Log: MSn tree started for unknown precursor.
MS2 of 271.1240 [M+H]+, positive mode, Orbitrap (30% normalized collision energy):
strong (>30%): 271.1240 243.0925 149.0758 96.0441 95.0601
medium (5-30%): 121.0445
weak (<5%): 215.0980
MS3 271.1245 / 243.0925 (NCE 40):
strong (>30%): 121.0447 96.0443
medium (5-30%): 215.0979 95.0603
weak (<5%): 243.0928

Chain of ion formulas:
C16H16FN2O+, minus C2H4 gives C14H12FN2O+
FORMULA	C16H15FN2O
SMILES	n1ccc(NC(=O)C2(c3ccc(F)cc3)CCC2)cc1
